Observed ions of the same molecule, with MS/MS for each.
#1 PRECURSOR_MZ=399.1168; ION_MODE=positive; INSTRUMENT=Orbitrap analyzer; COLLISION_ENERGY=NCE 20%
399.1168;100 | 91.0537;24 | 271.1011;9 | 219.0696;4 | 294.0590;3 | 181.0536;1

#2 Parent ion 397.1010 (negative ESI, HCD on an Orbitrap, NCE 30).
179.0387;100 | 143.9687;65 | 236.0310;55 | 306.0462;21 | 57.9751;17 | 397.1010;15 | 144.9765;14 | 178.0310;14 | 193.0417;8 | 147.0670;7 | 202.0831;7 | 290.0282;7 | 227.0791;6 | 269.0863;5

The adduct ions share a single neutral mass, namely 398.1095 from 399.1168 as [M+H]+, 398.1083 from 397.1010 as [M-H]-.
- what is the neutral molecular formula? C17H18N8S2
- Formula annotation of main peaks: from the [M+H]+ precursor, 294.0590 C10H12N7S2+, 219.0696 C10H11N4S+, 91.0537 C7H7+
- Candidate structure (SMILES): Cc1cc(C)n2nc(SCc3nnc(SCc4ccccc4)n3N)nc2n1
